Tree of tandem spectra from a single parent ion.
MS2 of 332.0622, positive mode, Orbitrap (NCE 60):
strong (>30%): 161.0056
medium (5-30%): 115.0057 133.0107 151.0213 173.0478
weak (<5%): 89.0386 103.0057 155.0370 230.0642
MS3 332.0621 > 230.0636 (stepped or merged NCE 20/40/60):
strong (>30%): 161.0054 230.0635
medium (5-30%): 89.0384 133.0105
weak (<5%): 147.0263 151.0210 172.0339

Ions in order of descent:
C16H15ClN3OS+ -(C3H3ClN2)-> C13H12NOS+
Adduct	[M+H]+
Formula	C16H14ClN3OS
Smiles	O=C(c1cc2ccccc2s1)N1CC(Cn2cc(Cl)cn2)C1
